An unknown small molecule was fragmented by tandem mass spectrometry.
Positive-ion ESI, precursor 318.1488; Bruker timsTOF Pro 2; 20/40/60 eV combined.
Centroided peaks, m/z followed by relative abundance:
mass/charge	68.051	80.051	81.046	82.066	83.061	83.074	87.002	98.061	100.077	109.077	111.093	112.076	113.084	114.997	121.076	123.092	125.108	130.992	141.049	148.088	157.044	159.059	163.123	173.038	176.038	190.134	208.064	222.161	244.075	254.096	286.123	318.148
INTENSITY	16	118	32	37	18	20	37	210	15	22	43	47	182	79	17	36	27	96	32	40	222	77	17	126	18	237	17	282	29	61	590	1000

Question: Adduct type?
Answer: [M+H]+
Question: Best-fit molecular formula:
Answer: C13H23N3O4S
Question: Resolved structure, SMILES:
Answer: CC(C)n1cnc(S(=O)(=O)N2CC(OC)CC2COC)c1
